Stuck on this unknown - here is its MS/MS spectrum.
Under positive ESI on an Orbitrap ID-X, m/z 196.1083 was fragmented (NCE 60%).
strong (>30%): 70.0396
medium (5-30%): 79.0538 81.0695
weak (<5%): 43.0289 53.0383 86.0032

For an [M+H]+ ion, the uncharged species has mass 196.1083 - 1.0073 = 195.1010 Da.
Only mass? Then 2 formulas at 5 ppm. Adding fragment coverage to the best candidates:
C9H13N3O2 +1.3 ppm, 99%
C6H14FN3O3 -4.6 ppm, 2%
Top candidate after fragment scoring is C9H13N3O2 at +1.3 ppm with RDBE 5.
Subformula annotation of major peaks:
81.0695 C6H9+, loss of C3H5N3O2
79.0538 C6H7+, loss of C3H7N3O2
70.0396 C2H4N3+, loss of C7H10O2
Annotation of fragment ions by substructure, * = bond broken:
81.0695 *C1CCCCC1*
79.0538 *C1CCCCC1*
70.0396 *n1cncn1
Best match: O=C(O)C1CCCCC1n1cncn1 [C9H13N3O2]
